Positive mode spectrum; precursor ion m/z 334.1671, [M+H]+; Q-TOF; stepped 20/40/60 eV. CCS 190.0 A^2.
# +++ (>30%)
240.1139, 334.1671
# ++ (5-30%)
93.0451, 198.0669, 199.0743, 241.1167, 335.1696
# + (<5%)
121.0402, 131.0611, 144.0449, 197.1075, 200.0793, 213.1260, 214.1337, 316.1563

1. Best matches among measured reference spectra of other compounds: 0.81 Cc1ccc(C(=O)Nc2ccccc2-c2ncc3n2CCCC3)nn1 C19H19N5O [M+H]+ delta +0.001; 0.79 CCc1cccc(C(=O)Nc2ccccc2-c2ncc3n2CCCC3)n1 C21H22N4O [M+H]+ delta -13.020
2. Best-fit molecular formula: C19H19N5O
3. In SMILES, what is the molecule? Cc1cnc(C(=O)Nc2cccc(-c3cn4c(n3)CCCC4)c2)cn1
